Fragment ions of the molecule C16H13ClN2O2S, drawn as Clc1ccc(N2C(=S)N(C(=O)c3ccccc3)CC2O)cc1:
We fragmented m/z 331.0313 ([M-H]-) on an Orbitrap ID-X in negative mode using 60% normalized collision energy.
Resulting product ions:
abundant [above 30% of base peak]:
74.9902 151.0055
less abundant [5-30%]:
46.9954 [CH3S-] 115.0292
low abundance [below 5%]:
123.0264
